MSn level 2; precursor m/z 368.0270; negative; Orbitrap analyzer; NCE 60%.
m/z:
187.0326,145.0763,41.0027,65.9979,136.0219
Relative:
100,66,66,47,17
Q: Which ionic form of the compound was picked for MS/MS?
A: [M-H]-
Q: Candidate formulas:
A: C11H17ClF4NO2PS (+0.1 ppm), C10H14Cl2FN7OS (+0.3 ppm), C9H14F3NO9S (+0.4 ppm), C26H8ClN (-0.7 ppm), C18H12ClN3O2S (+1.1 ppm); 79 CHNOPSFCl formulas within 5 ppm
Q: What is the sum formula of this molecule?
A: C18H12ClN3O2S
Q: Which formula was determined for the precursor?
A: C18H11ClN3O2S-
Q: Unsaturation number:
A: 14
Q: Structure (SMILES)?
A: N#Cc1c(NC(=O)c2cc(-c3ccccc3Cl)on2)sc2c1CCC2
Q: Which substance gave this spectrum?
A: 5-(2-chlorophenyl)-N-(3-cyano-5,6-dihydro-4H-cyclopenta[b]thiophen-2-yl)-1,2-oxazole-3-carboxamide
